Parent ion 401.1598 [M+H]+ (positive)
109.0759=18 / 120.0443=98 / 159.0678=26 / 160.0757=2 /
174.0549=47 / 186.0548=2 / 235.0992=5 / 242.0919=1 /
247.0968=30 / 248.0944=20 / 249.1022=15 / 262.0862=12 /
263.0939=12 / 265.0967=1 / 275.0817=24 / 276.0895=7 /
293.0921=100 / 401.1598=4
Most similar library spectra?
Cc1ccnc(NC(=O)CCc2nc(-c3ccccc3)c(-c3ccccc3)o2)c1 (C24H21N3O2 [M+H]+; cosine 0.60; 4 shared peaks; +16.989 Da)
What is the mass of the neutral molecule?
400.1535
Possible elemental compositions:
C19H24F3N2O2P (-0.6 ppm), C23H23ClF2N2 (+1.9 ppm), C23H20N4O3 (-2.5 ppm); 68 CHNOPSFCl formulas within 5 ppm
From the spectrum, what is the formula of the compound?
C23H20N4O3
Write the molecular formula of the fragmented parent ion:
C23H21N4O3+
For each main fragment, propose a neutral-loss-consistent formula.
293.0921 C17H13N2O3+, 275.0817 C17H11N2O2+, 248.0944 C16H12N2O+, 159.0678 C10H9NO+, 120.0443 C7H6NO+
Name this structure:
BoNT-IN-1
Proposed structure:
Cc1ccnc(NC(c2ccccc2[N+](=O)[O-])c2ccc3ccc(C)nc3c2O)c1
Instrument:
Orbitrap ID-X
Collision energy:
15% (normalized)
